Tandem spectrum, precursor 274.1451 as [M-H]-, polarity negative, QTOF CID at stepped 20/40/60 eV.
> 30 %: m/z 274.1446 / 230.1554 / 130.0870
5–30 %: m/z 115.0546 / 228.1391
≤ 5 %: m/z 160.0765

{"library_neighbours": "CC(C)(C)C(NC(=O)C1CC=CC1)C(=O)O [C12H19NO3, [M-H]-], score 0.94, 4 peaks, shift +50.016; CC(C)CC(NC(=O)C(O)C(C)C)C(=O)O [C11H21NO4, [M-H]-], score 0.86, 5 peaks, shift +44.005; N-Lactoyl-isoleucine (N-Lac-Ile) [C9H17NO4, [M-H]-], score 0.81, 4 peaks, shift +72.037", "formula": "C16H21NO3", "precursor_ion": "C16H20NO3-", "fragments": "230.1554 C15H20NO-; 228.1391 C15H18NO-; 130.0870 C6H12NO2-; 115.0546 C9H7-", "neutral_losses": "CO2 (carbon dioxide) to 230.1554; CH2O2 (formic acid (or H2O + CO)) to 228.1391", "smiles": "CC(C)CC(NC(=O)C1Cc2ccccc2C1)C(=O)O"}
